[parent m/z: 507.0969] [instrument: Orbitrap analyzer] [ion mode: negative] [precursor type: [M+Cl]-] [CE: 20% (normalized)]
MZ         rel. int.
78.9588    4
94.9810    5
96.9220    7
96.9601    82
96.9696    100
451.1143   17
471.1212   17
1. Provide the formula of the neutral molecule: C22H16F4N6O2
2. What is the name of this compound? Fluzoparib
3. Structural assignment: O=C(c1cc(Cc2n[nH]c(=O)c3ccccc23)ccc1F)N1CCn2nc(C(F)(F)F)nc2C1
